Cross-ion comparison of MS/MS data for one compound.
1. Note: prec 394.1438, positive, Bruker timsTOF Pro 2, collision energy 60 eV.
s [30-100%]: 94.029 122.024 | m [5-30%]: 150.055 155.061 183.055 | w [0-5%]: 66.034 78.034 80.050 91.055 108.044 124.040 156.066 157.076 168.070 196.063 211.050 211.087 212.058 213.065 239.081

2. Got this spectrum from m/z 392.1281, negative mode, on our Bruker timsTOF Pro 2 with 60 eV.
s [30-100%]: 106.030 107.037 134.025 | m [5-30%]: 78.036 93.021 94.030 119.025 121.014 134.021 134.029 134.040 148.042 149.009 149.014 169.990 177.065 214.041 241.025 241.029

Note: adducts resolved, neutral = 393.1365 from 394.1438 as [M+H]+, 393.1354 from 392.1281 as [M-H]-.
Formula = C18H23N3O5S
Fragments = from the [M+H]+ precursor, 150.055 C8H8NO2+, 124.040 C6H6NO2+, 122.024 C6H4NO2+, 94.029 C5H4NO+, 66.034 C4H4N+
Smiles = CCOc1ccc(NC(=O)c2cccnc2OCC)cc1S(=O)(=O)N(C)C
